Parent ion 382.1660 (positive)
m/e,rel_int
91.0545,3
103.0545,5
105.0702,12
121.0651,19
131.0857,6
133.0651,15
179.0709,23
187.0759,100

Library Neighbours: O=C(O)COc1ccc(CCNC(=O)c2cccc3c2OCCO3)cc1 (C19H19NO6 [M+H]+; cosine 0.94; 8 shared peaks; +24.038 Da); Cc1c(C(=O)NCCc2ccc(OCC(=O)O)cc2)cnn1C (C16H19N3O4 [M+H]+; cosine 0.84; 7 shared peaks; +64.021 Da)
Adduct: [M+H]+
Formula: C22H23NO5
Fragments: 187.0759 C12H11O2+; 179.0709 C10H11O3+; 133.0651 C9H9O+; 121.0651 C8H9O+; 105.0702 C8H9+
Rdbe: 12
Smiles: Cc1ccc(C)c2c(C)c(C(=O)NCCc3ccc(OCC(=O)O)cc3)oc12
Instrument: Bruker timsTOF Pro 2
Collision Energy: 40 eV
Ccs: 187.1
